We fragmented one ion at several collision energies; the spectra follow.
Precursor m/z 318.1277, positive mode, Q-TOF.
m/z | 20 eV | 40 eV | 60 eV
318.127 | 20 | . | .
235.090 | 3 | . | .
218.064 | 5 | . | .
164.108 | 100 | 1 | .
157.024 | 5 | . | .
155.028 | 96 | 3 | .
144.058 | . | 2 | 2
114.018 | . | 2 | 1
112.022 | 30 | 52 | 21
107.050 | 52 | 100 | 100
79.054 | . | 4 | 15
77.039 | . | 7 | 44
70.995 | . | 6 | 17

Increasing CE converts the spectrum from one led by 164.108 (C10H14NO+) to one led by 107.050 (C7H7O+).
Q: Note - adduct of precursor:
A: [M+H]+
Q: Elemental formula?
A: C16H19N3O2S
Q: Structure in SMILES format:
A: Cc1nc(CNC(=O)N(Cc2cccc(O)c2)C2CC2)cs1
Q: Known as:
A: 1-cyclopropyl-1-[(3-hydroxyphenyl)methyl]-3-[(2-methyl-1,3-thiazol-4-yl)methyl]urea
